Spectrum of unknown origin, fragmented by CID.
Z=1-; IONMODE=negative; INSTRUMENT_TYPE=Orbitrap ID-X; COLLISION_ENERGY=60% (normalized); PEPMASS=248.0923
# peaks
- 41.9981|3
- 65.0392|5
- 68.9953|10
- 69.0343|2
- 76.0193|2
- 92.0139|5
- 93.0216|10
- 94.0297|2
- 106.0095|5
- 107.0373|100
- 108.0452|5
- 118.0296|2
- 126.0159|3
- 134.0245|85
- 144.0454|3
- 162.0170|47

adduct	[M-H]-
formula	C13H15NO4
smiles	C1(C(=O)O)CCC(=O)N(c2ccccc2OC)C1
